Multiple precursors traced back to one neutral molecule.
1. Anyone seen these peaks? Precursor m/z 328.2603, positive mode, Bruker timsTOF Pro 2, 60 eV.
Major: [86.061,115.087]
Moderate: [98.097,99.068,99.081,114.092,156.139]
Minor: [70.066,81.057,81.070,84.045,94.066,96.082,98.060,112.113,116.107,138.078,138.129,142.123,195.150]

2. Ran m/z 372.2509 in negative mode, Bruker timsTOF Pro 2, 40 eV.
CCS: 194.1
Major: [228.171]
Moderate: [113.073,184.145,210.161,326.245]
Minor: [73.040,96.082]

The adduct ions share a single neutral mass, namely 327.2530 from 328.2603 as [M+H]+; 327.2527 from 372.2509 as [M+HCOO]-.
Question: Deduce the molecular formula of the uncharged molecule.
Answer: C17H33N3O3
Question: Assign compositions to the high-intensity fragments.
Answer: from the [M+H]+ precursor, 156.139 C9H18NO+; 115.087 C5H11N2O+; 99.081 C6H11O+; 98.097 C6H12N+; 86.061 C4H8NO+
Question: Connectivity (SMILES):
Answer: CC1CN(C(C)CNC(=O)CNC(=O)CC(C)(C)C)CC(C)O1
